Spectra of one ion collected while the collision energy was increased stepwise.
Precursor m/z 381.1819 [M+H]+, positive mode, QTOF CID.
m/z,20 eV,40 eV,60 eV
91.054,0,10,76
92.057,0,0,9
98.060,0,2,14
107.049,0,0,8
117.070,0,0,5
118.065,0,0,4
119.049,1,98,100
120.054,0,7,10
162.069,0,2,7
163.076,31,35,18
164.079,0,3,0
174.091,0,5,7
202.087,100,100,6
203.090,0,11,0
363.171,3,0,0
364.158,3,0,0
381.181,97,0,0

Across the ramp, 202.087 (C12H12NO2+) is the base peak at the low end and 119.049 (C8H7O+) at the high end.
- Major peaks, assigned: 202.087 C12H12NO2+, 163.076 C10H11O2+, 119.049 C8H7O+, 98.060 C5H8NO+, 91.054 C7H7+
- Molecular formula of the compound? C22H24N2O4
- Canonical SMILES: O=C(NCCc1ccc2c(c1)OCCO2)c1cccc(CN2CCCC2=O)c1
